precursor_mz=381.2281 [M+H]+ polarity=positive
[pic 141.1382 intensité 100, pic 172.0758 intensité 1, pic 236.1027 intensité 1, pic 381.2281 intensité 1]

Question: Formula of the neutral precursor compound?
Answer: C22H28N4O2
Question: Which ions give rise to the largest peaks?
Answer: 141.1382 C8H17N2+
Question: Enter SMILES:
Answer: O=C(NCc1ccc(Cn2ccccc2=O)cc1)N1CCN2CCCCC2C1
Question: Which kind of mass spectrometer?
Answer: Orbitrap ID-X
Question: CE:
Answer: 20% (normalized)
